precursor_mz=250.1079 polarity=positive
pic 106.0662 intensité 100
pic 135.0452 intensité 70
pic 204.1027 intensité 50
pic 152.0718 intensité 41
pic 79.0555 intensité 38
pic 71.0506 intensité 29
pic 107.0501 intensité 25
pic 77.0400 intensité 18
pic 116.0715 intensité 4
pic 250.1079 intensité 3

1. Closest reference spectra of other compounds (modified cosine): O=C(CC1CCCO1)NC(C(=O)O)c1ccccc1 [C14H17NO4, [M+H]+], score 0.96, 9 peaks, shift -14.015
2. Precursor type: [M+H]+
3. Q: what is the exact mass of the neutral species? 249.1001
4. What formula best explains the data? C13H15NO4
5. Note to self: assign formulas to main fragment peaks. 204.1027 C12H14NO2+, 152.0718 C8H10NO2+, 135.0452 C8H7O2+, 107.0501 C7H7O+, 106.0662 C7H8N+, 79.0555 C6H7+, 77.0400 C6H5+, 71.0506 C4H7O+
6. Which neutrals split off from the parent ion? CH2O2 (formic acid (or H2O + CO)) to 204.1027
7. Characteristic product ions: 77.0400 = phenyl
8. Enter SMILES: O=C(NC(C(=O)O)c1ccccc1)C1CCCO1
9. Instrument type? Bruker timsTOF Pro 2
10. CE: stepped 20/40/60 eV
11. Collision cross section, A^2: 153.9
